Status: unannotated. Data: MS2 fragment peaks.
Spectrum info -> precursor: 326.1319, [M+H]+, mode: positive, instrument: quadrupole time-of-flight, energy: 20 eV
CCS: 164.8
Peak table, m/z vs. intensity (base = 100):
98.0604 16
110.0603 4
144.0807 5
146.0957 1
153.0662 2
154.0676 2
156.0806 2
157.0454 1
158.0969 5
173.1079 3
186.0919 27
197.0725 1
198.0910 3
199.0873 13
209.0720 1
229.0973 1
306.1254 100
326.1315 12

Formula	C15H17F2N3O3
Smiles	Cc1noc(C)c1CNC(=O)NCc1cccc(OC(F)F)c1
Name	1-{[3-(difluoromethoxy)phenyl]methyl}-3-[(3,5-dimethyl-1,2-oxazol-4-yl)methyl]urea
